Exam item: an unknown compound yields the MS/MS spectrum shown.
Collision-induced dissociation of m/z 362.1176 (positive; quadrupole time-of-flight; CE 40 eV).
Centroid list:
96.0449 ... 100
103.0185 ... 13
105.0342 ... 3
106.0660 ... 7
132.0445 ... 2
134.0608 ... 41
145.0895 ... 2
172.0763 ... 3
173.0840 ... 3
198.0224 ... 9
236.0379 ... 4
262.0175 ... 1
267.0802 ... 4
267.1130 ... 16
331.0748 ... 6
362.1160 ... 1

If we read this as [M+H]+, the neutral should be 362.1176 - 1.0073 = 361.1103 Da.
Mass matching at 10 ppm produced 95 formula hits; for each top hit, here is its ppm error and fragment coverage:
C10H19N9O2S2 0.0 ppm, 100%
C16H17FN5O2P -0.2 ppm, 100%
C15H13F2N7O2 +1.2 ppm, 100%
C17H19N3O4S +1.9 ppm, 100%
The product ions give C17H19N3O4S and C10H19N9O2S2 the same support; formula: C17H19N3O4S (+1.9 ppm, RDBE 10).
Taking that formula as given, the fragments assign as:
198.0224 C8H8NO3S+, loss of C9H12N2O
134.0608 C8H8NO+, loss of C9H12N2O3S
106.0660 C7H8N+, loss of C10H12N2O4S
103.0185 C7H3O+, loss of C10H17N3O3S
96.0449 C5H6NO+, loss of C12H14N2O3S
Substructure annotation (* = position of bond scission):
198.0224 *S(=O)(=O)c1ccc(C(=O)NC)cc1
134.0608 *c1ccc(C(=O)NC)cc1
103.0185 *C(=O)c1ccc(*)cc1
96.0449 *Oc1cccnc1
Identification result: N-methyl-4-{[3-(pyridin-3-yloxy)pyrrolidin-1-yl]sulfonyl}benzamide (C17H19N3O4S) with SMILES CNC(=O)c1ccc(S(=O)(=O)N2CCC(Oc3cccnc3)C2)cc1.
